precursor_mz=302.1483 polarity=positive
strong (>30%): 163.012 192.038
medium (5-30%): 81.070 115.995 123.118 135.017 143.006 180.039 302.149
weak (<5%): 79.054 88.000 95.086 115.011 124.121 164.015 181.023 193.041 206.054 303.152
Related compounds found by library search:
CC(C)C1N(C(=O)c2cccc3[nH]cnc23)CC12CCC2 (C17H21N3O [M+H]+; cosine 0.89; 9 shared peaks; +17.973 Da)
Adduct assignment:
[M+H]+
So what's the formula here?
C14H18F3N3O
Major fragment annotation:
192.038 C6H5F3N3O+; 180.039 C5H5F3N3O+; 163.012 C5H2F3N2O+; 143.006 C5HF2N2O+; 123.118 C9H15+
What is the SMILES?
CC(C)C1N(C(=O)c2nc[nH]c2C(F)(F)F)CC12CCC2
Which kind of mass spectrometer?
Bruker timsTOF Pro 2
CE:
stepped 20/40/60 eV
Collision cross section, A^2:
160.4
